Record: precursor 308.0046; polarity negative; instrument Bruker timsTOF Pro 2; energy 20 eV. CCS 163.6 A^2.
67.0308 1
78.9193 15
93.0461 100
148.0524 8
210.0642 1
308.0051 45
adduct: [M-H]-
formula: C12H12BrN3O2
precursor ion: C12H11BrN3O2-
fragments: 148.0524 C7H6N3O-; 93.0461 C5H5N2-; 78.9193 Br-
diagnostic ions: 78.9193 = bromide
name: 5-bromo-3-methyl-N-[2-(pyridazin-4-yl)ethyl]furan-2-carboxamide
smiles: Cc1cc(Br)oc1C(=O)NCCc1ccnnc1
